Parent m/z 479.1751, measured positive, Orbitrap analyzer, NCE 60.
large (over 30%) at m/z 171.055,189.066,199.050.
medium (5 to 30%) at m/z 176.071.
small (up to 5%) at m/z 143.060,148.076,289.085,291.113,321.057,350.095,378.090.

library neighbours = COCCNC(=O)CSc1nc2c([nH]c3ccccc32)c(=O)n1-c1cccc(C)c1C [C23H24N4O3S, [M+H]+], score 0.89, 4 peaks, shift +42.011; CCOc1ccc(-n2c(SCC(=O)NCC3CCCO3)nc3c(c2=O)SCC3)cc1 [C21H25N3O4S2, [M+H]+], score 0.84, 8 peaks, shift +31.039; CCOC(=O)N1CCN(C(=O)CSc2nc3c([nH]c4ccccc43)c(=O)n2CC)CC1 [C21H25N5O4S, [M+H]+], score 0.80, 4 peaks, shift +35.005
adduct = [M+H]+
neutral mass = 478.1675
formula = C25H26N4O4S
fragments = 378.090 C20H16N3O3S+
rdbe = 15
smiles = COc1ccc(C)cc1-n1c(SCC(=O)NCC2CCCO2)nc2c([nH]c3ccccc32)c1=O
